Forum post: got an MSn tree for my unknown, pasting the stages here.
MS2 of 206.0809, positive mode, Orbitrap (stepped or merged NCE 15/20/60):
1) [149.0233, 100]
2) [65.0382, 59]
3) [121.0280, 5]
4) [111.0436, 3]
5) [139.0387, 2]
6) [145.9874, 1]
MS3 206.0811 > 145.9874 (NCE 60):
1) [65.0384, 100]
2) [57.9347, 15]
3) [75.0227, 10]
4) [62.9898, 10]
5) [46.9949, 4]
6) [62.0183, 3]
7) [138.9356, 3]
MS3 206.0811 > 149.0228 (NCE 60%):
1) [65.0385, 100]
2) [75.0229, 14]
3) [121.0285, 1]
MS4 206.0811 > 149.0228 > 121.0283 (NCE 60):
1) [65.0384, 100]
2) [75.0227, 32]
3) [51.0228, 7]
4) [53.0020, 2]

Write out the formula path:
C11H12NO3+ -(C3H7N)-> C8H5O3+ -(CO)-> C7H5O2+
ADDUCT: [M+H]+
FORMULA: C11H11NO3
SMILES: c1cc(C(=O)O)ccc1C(=O)NC1CC1
